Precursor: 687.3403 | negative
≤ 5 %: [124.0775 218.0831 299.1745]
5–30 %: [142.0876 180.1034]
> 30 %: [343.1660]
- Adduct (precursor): [2M-H]-
- Elemental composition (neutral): C19H24N2O4
- Name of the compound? 4-(1-benzyl-5-oxopyrrolidine-3-amido)cyclohexane-1-carboxylic acid
- Structure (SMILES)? O=C(O)C1CCC(NC(=O)C2CC(=O)N(Cc3ccccc3)C2)CC1
- Instrument: Bruker timsTOF Pro 2
- Collision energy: 60 eV
- Collision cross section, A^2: 264.9
